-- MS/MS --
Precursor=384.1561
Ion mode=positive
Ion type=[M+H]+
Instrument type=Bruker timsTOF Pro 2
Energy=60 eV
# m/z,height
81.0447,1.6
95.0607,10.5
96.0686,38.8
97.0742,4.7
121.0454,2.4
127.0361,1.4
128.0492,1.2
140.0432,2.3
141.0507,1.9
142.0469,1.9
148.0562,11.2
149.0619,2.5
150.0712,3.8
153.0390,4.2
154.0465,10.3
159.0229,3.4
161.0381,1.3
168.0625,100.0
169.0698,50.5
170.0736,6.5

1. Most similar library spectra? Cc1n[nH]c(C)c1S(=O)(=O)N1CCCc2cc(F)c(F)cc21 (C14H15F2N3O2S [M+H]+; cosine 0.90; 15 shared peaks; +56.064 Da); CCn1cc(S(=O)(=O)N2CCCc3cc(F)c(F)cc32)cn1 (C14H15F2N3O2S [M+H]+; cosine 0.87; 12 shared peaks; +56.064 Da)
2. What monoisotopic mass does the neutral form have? 383.1479
3. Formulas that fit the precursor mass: C23H20F3NO (-2.3 ppm), C18H23F2N3O2S (+2.4 ppm), C11H23F5N5O2P (-5.6 ppm); 100 CHNOPSFCl formulas within 10 ppm
4. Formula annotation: C18H23F2N3O2S
5. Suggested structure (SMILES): Cc1nn(C(C)(C)C)c(C)c1S(=O)(=O)N1CCCc2ccc(F)c(F)c21
